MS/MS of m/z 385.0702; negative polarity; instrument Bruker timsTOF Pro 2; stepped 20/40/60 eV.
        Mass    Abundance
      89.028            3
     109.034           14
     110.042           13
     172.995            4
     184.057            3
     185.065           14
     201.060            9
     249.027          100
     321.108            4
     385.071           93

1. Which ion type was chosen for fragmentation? [M-H]-
2. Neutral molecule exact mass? 386.0770
3. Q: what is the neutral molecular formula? C16H19FN2O4S2
4. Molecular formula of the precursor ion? C16H18FN2O4S2-
5. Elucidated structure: CCN(CC)S(=O)(=O)c1ccc(S(=O)(=O)Nc2cccc(F)c2)cc1
